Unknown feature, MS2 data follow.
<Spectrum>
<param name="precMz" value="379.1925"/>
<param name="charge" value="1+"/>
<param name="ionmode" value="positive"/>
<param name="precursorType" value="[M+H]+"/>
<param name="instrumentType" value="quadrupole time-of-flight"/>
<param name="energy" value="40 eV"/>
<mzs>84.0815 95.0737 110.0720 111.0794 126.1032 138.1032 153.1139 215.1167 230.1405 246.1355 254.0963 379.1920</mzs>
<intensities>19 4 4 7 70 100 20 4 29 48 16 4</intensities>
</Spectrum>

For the [M+H]+ case the neutral comes to 379.1925 - 1.0073 = 378.1852 Da.
Of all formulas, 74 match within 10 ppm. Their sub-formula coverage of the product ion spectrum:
C17H23F5N4 +2.5 ppm, 100%
C15H20F2N10 +3.1 ppm, 100%
C17H26N6O2S +3.8 ppm, 100%
The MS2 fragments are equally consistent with C17H26N6O2S and with C17H23F5N4; C17H26N6O2S is the formula (+3.8 ppm, RDBE 8).
Given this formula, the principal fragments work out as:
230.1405 C12H16N5+, loss of C5H11NO2S
153.1139 C7H13N4+, loss of C10H14N2O2S
138.1032 C7H12N3+, loss of C10H15N3O2S
126.1032 C6H12N3+, loss of C11H15N3O2S
84.0815 C5H10N+, loss of C12H17N5O2S; tetrahydropyridinium (piperidine type)
Confirmed: CC(C)c1nnc(CNc2ccc(S(=O)(=O)N3CCCCC3)cn2)n1C (C17H26N6O2S).
